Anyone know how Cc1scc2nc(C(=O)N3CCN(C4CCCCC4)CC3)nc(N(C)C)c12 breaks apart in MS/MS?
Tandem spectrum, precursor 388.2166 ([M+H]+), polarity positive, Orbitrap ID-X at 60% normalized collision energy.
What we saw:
44.0493	4
55.0540	7
70.0648	3
71.0600	5
83.0852	2
153.1384	4
163.0323	12
165.0479	3
192.0588	5
194.0746	7
210.0696	100
219.0701	6
220.0542	2
222.0695	3
259.1015	10
260.1089	3
263.0964	49
288.1283	13
289.1124	6
306.1390	7
